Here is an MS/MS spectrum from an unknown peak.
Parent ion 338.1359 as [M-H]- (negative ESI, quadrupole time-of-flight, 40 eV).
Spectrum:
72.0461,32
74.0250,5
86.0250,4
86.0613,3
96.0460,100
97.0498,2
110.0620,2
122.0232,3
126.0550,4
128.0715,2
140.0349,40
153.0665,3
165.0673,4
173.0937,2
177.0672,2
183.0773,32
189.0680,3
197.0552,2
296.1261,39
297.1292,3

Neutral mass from [M-H]-: 338.1359 + 1.0073 = 339.1432 Da.
Candidates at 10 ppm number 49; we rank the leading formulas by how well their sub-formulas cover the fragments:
C15H21N3O6 +0.4 ppm, 99%
C13H23F2N3O3S +1.1 ppm, 99%
C16H17N7O2 -3.5 ppm, 98%
Although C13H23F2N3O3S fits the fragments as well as C15H21N3O6 does, the formula is C15H21N3O6 (+0.4 ppm, RDBE 7).
Fragment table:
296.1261 C13H18N3O5-, loss of ketene (C2H2O)
183.0773 C8H11N2O3-, loss of C7H9NO3
140.0349 C6H6NO3-, loss of C9H14N2O3
96.0460 C5H6NO-, loss of C10H14N2O5
86.0250 C3H4NO2-, loss of C12H16N2O4
74.0250 C2H4NO2-, loss of C13H16N2O4; glycinate
72.0461 C3H6NO-, loss of C12H14N2O5
Observed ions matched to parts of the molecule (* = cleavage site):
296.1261 *N(CC(=O)O)CC1CN(C(=O)c2c(C)noc2C)CCO1
140.0349 *C(*)CN(CC(=O)O)C(C)=O
96.0460 *c1c(C)noc1C
86.0250 *CN(*)CC(=O)O
What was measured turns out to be CC(=O)N(CC(=O)O)CC1CN(C(=O)c2c(C)noc2C)CCO1, i.e. C15H21N3O6.
